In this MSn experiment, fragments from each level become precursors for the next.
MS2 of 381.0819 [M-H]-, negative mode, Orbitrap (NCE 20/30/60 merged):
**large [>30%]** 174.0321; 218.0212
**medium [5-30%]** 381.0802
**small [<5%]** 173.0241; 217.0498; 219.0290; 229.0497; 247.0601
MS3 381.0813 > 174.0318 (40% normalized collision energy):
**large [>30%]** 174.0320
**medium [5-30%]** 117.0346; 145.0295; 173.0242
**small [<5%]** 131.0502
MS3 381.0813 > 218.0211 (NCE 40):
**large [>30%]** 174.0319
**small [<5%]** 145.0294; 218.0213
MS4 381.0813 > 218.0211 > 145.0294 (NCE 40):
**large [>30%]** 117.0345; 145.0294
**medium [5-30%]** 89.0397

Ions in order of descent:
C17H17O10- -(C7H11O7)-> C10H6O3-
C17H17O10- -(C6H11O5)-> C11H6O5- -(C2HO3)-> C9H5O2-
{"formula": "C17H18O10", "smiles": "C1(O)C(CO)OC(Oc2c(C(=O)O)cc(O)c3cccc(O)c23)C(O)C1O"}
